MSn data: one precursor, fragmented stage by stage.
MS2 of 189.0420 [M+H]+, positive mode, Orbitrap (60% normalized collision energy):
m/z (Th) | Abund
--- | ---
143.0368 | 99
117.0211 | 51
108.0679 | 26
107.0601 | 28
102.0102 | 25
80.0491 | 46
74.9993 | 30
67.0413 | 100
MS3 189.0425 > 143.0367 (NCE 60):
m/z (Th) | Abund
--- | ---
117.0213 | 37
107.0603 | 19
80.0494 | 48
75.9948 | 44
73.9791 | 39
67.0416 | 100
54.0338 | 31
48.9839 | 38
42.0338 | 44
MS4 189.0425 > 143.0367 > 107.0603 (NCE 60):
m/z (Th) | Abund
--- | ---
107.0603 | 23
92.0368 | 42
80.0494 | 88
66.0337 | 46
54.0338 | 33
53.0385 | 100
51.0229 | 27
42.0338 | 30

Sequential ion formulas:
C7H10ClN2O2+ -(CH2O2)-> C6H8ClN2+ -(ClH)-> C6H7N2+
FORMULA	C7H9ClN2O2
SMILES	Cc1c(Cl)cnn1C(C)C(=O)O
